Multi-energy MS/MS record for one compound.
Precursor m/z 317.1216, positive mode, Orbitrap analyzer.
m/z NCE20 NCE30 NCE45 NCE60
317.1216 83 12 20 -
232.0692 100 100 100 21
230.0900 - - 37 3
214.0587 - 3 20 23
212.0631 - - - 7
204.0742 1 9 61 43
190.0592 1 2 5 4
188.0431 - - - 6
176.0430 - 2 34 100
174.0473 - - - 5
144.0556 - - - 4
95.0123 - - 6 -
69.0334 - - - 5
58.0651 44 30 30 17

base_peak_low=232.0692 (C9H9F3N3O+); base_peak_high=176.0430 (C6H5F3N3+)
Give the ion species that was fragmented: [M+H]+. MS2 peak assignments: 232.0692 C9H9F3N3O+, 214.0587 C9H7F3N3+, 204.0742 C8H9F3N3+, 176.0430 C6H5F3N3+, 58.0651 C3H8N+. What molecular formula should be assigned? C13H15F3N4O2. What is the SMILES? O=C(NC1CC1)C1CN(c2nccc(C(F)(F)F)n2)CCO1.
